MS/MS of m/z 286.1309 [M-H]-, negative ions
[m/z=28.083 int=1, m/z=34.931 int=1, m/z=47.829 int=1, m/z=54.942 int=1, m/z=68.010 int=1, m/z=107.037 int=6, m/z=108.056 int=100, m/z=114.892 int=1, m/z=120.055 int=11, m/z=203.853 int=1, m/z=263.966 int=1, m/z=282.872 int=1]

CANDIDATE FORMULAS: C14H17N5O2 (-0.2 ppm), C11H23F2NO3S (+5.2 ppm), C8H19F2N5O4 (-8.1 ppm); 19 CHNOPSFCl formulas within 10 ppm
FORMULA: C14H17N5O2
PRECURSOR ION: C14H16N5O2-
FRAGMENTS: 120.055 C6H6N3-, 108.056 C5H6N3-
SMILES: Cc1ccncc1C(=O)NCC1CCOC1c1ncn[nH]1
INSTRUMENT: Bruker timsTOF Pro 2
COLLISION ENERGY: 60 eV
CCS: 173.2
